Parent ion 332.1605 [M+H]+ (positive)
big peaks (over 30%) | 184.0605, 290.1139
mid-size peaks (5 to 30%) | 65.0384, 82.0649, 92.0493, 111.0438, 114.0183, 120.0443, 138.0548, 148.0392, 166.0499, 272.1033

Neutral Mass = 331.1532
Candidate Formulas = C17H21N3O4 (+0.1 ppm), C14H25ClF3NO2 (+1.9 ppm), C10H18FN9O3 (+4.7 ppm); 23 CHNOPSFCl formulas within 5 ppm
Formula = C17H21N3O4
Neutral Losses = C3H6 (propene) to 290.1139
Smiles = CC(C)Oc1cc(CNC(=O)c2ncoc2C2CCCO2)ccn1
Name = 5-(oxolan-2-yl)-N-{[2-(propan-2-yloxy)pyridin-4-yl]methyl}-1,3-oxazole-4-carboxamide
Instrument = Orbitrap ID-X, MSn scans merged into one pseudo-MS2
Collision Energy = NCE 20/30/40/60 merged
